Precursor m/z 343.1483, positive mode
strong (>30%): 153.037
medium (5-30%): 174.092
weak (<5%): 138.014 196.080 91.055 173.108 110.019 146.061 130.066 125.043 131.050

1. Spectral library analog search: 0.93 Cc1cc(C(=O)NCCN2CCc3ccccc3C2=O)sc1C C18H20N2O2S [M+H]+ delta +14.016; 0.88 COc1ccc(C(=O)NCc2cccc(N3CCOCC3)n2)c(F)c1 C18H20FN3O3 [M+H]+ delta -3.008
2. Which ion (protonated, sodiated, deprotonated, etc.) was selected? [M+H]+
3. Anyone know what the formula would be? C19H22N2O2S
4. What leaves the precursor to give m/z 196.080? C9H9NO
5. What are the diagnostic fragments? 91.055 = benzyl/tropylium
6. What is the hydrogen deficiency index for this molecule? 10
7. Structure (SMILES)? CCc1sc(C(=O)NCCN2CCc3ccccc3C2=O)cc1C
8. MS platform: Bruker timsTOF Pro 2
9. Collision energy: 40 eV
10. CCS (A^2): 186.9
